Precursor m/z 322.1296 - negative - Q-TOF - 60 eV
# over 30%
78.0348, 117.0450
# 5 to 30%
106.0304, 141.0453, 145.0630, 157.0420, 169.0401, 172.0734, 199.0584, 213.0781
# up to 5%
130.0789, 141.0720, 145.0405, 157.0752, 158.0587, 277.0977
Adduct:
[M-H]-
Elemental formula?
C17H17N5O2
SMILES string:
COc1ncccc1C(=O)Nc1cccc(-c2nnc(C)n2C)c1
What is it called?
N-[3-(4,5-dimethyl-4H-1,2,4-triazol-3-yl)phenyl]-2-methoxypyridine-3-carboxamide
